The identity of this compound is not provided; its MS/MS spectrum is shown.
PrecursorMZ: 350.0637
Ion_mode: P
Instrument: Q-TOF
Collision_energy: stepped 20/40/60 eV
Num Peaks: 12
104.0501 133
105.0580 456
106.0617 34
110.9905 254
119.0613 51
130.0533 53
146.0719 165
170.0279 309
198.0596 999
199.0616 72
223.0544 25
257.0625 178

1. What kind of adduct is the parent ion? [M+H]+
2. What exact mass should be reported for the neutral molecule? 349.0555
3. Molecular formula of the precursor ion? C15H16N3O3S2+
4. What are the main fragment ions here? 198.0596 C9H12NO2S+; 170.0279 C7H8NO2S+; 146.0719 C8H8N3+; 110.9905 C5H3OS+; 105.0580 C7H7N+; 104.0501 C7H6N+
5. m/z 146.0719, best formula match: C8H8N3+
6. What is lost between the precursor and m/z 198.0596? C6H4N2OS
7. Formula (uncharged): C15H15N3O3S2
8. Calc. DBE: 10
9. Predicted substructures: aniline nitrogen, benzene ring, thiophene
10. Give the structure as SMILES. S(=O)(=O)(CC)c1cccc(NCc2noc(-c3cccs3)n2)c1
